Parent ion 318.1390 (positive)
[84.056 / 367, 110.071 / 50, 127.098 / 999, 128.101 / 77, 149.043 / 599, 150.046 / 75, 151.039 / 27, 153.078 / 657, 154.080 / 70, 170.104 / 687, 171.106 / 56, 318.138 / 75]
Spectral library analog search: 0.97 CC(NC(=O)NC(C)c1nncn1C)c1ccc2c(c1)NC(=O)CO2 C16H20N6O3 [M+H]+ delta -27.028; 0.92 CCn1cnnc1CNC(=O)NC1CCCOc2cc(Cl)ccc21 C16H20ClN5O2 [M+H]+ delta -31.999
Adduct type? [M+H]+
Candidate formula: C15H19N5OS
Identify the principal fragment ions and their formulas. 170.104 C6H12N5O+, 153.078 C6H9N4O+, 149.043 C9H9S+, 127.098 C5H11N4+, 84.056 C3H6N3+
Please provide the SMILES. CC(NC(=O)NC1CCSc2ccccc21)c1nncn1C
Instrument: Bruker timsTOF Pro 2
CE: 20 eV
CCS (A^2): 170.1
